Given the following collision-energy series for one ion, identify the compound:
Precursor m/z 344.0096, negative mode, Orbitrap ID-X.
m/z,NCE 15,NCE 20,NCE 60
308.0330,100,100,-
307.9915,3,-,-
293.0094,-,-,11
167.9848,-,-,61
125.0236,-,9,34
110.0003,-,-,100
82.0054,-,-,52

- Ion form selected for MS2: [M+Cl]-
- Label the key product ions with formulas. 308.0330 C14H11ClNO5-; 293.0094 C13H8ClNO5-
- What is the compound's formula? C14H12ClNO5
- Predicted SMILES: COc1ccc(NC(=O)c2cc(=O)c(OC)co2)cc1Cl
